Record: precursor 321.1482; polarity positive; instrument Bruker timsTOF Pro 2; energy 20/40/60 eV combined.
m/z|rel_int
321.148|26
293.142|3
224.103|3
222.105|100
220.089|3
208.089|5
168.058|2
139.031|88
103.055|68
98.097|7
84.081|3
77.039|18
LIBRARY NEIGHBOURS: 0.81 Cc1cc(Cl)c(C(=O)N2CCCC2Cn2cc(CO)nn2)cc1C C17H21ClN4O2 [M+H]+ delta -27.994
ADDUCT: [M+H]+
NEUTRAL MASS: 320.1404
FORMULA: C16H21ClN4O
FRAGMENTS: 222.105 C13H17ClN+; 208.089 C12H15ClN+; 139.031 C8H8Cl+; 103.055 C8H7+; 98.097 C6H12N+; 84.081 C5H10N+; 77.039 C6H5+
DIAGNOSTIC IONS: 84.081 = tetrahydropyridinium (piperidine type); 77.039 = phenyl
RDBE: 8
SMILES: c1cc(Cl)ccc1CCN1CCCC(n2cc(CO)nn2)C1
